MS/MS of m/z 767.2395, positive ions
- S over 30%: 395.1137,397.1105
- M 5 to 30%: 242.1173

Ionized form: [2M+Na]+. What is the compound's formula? C20H21ClN2O3. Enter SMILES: O=C(Nc1cccc(Cl)c1)N1CCCC1c1ccc2c(c1)OCCCO2. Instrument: Bruker timsTOF Pro 2. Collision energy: 60 eV. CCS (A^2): 256.0.
